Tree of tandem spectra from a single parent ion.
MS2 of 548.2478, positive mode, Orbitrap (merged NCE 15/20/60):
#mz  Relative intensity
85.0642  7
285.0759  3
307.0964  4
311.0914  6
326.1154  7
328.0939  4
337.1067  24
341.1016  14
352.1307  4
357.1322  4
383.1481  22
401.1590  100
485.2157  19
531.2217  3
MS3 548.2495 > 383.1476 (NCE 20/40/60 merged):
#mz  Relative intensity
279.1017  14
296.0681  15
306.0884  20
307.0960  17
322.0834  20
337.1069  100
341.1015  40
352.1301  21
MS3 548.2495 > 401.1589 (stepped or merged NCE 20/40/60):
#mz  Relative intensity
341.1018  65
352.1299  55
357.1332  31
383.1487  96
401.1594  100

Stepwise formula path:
C28H38NO10+ -(C6H15NO4)-> C22H23O6+
C28H38NO10+ -(C6H13NO3)-> C22H25O7+
1. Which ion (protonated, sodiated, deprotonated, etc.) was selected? [M+NH4]+
2. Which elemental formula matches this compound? C28H34O10
3. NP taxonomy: Shikimates and Phenylpropanoids; Lignans; Dibenzocyclooctadienes lignans
4. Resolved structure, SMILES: COc1cc2c(c(OC)c1OC)-c1c3cc4c(c1OCC(C)C(C)(O)C(=O)OC2C(C)(O)C(C)C3)OCO4
5. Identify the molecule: Gomisin D
6. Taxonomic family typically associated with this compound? Schisandraceae
